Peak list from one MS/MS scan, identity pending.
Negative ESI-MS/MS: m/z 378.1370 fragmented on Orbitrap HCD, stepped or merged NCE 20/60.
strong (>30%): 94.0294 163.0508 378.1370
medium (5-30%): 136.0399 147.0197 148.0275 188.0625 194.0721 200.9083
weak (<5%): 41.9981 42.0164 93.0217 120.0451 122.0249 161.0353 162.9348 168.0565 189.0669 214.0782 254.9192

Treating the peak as [M-H]- leaves a neutral of 378.1370 + 1.0073 = 379.1443 Da.
48 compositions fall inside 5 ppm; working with C20H18FN5O2 (-0.5 ppm; RDBE 14).
The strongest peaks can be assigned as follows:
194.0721 C12H8N3-, loss of C8H9FN2O2
188.0625 C10H7FN3-, loss of C10H10N2O2
163.0508 C8H7N2O2-, loss of C12H10FN3
147.0197 C7H3N2O2-, loss of C13H14FN3
136.0399 C7H6NO2-, loss of C13H11FN4
94.0294 C5H4NO-, loss of C15H13FN4O
41.9981 CNO-, loss of C19H17FN4O; cyanate
Which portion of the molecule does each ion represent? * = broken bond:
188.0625 *N(*)c1ncnc(-c2ccccc2)c1F
94.0294 *c1cncc(O)c1
Record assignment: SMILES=O=C(c1cncc(O)c1)N1CCN(c2ncnc(-c3ccccc3)c2F)CC1; formula=C20H18FN5O2
